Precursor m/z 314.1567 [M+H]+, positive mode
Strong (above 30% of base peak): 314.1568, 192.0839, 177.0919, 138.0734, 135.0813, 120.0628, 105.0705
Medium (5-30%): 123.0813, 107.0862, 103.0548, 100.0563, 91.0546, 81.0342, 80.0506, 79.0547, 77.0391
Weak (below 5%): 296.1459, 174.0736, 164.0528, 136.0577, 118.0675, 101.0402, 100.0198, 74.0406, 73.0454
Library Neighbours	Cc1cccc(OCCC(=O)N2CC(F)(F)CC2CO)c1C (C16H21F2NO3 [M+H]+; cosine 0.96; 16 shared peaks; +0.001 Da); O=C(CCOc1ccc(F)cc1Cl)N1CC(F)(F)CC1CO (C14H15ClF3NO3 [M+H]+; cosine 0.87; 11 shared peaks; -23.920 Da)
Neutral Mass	313.1489
Candidate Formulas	C16H21F2NO3 (+1.5 ppm), C19H23NOS (-2.0 ppm), C11H22ClF2N5O (+4.2 ppm), C12H28NO4PS (+5.6 ppm), C15H23NO6 (-9.9 ppm); 28 CHNOPSFCl formulas within 10 ppm
Formula	C16H21F2NO3
Diagnostic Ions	77.0391 = phenyl
Rdbe	6
Smiles	Cc1ccc(OCCC(=O)N2CC(F)(F)CC2CO)cc1C
Instrument	Bruker timsTOF Pro 2
Collision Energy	stepped 20/40/60 eV
Ccs	171.9
